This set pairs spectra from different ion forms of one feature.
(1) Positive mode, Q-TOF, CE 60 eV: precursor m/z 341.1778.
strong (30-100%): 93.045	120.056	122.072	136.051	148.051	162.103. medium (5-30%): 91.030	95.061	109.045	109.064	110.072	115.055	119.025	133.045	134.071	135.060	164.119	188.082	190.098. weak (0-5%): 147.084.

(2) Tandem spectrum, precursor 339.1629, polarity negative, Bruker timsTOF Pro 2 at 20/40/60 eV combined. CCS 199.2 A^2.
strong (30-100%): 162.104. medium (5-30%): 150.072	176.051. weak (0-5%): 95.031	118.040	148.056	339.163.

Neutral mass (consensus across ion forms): 340.1705 from 341.1778 as [M+H]+; 340.1702 from 339.1629 as [M-H]-
Question: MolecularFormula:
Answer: C19H21FN4O
Question: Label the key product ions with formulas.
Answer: from the [M-H]- precursor, 162.104 C9H12N3-, 150.072 C9H9FN-, 148.056 C9H7FN-, 118.040 C6H4N3-
Question: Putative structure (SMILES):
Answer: O=C(Nc1cccnc1N1CCCC1)NC1CC1c1cccc(F)c1
Question: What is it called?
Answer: 3-[(1R,2S)-2-(3-fluorophenyl)cyclopropyl]-1-[2-(pyrrolidin-1-yl)pyridin-3-yl]urea
